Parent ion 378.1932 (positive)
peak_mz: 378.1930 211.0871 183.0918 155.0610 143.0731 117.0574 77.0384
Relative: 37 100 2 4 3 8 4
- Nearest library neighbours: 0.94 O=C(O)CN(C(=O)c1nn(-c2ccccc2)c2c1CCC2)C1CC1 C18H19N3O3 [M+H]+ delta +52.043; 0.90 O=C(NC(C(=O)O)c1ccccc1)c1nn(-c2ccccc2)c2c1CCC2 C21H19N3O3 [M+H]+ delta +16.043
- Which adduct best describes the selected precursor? [M+H]+
- What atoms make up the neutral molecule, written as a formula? C21H23N5O2
- Fragment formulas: 211.0871 C13H11N2O+; 155.0610 C10H7N2+; 77.0384 C6H5+
- RDBE: 13
- Candidate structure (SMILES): C(=O)(c1nn(-c2ccccc2)c2c1CCC2)N1CCCC(c2nc(C)no2)C1
- Instrument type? Bruker timsTOF Pro 2
- CE: 20/40/60 eV combined
- Collision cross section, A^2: 189.6
